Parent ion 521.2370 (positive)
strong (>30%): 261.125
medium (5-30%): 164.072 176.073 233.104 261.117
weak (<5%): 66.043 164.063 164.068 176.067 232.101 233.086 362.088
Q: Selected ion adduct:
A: [2M+H]+
Q: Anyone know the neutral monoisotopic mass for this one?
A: 260.1161
Q: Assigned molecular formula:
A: C14H16N2O3
Q: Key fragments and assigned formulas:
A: 261.125 C14H17N2O3+, 164.072 C9H10NO2+
Q: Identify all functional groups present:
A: amide, carbamate, benzene ring
Q: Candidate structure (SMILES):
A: C(=O)(NCc1ccc(N2CCOC2=O)cc1)C1CC1
Q: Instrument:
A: Bruker timsTOF Pro 2
Q: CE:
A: 20 eV
Q: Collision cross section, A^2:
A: 213.6
